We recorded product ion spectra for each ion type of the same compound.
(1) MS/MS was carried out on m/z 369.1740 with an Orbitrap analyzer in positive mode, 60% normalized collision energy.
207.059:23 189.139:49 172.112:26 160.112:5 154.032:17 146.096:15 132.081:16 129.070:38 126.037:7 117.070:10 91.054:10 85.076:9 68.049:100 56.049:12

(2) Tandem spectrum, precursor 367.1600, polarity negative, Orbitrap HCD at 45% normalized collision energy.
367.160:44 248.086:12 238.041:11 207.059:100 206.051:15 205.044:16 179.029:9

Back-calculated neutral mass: 368.1667 from 369.1740 as [M+H]+, 368.1673 from 367.1600 as [M-H]-.
Formula: C20H24N4OS
Fragments: from the [M+H]+ precursor, 207.059 C10H11N2OS+, 189.139 C12H17N2+, 172.112 C12H14N+, 129.070 C10H9+, 68.049 C4H6N+
Smiles: Cc1sc2nc(C(C)N3CC(N)C(c4ccccc4)C3)[nH]c(=O)c2c1C
